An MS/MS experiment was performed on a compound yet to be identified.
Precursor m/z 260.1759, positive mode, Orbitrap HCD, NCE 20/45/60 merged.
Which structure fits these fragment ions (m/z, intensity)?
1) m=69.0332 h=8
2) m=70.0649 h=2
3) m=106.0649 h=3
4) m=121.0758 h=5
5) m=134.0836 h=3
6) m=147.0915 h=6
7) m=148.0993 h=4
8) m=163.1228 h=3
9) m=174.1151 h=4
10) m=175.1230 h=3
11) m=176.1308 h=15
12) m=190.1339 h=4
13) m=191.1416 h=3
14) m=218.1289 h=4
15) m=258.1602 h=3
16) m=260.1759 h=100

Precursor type [M+H]+; M(neutral) = 260.1759 - 1.0073 = 259.1686 Da.
Filtering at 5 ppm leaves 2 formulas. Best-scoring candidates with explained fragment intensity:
C15H21N3O +0.6 ppm, 100%
C12H22FN3O2 -3.8 ppm, 19%
C15H21N3O accounts for the largest share of fragment intensity and is selected (+0.6 ppm, RDBE 7).
Reading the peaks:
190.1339 C11H16N3+, loss of C4H6O
176.1308 C11H16N2+, loss of C4H6NO
147.0915 C9H11N2+, loss of C6H11NO
121.0758 C7H9N2+, loss of C8H13NO
69.0332 C4H5O+, loss of C11H17N3
With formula C15H21N3O, the structure that explains the spectrum is Cc1cc(CNC(=O)C2CC2)cc(N2CCCC2)n1.
